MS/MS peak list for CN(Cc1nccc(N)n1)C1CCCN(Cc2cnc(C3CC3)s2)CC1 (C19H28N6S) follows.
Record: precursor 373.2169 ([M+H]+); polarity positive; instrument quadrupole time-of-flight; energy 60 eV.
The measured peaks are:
HIGH (>30%): m/z 138.0377 [C7H8NS+]
MID (5-30%): m/z 105.0574 94.0652 [C6H8N+] 111.0263 123.0138 [C6H5NS+] 104.0502 70.9951 93.0572
Ion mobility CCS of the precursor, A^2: 188.6
